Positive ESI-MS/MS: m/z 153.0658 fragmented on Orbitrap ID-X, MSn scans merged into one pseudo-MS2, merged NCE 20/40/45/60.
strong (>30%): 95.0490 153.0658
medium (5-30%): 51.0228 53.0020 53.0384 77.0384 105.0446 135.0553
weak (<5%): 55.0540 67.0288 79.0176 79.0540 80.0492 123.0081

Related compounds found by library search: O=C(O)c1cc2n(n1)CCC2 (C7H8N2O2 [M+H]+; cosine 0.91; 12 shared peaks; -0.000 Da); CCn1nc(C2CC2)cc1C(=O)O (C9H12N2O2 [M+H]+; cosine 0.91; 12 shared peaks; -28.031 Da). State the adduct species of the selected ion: [M+H]+. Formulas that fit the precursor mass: C7H8N2O2 (-0.4 ppm). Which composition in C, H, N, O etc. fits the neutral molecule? C7H8N2O2. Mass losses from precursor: H2O (water) to 135.0553. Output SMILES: O=C(O)c1cc(C2CC2)[nH]n1.
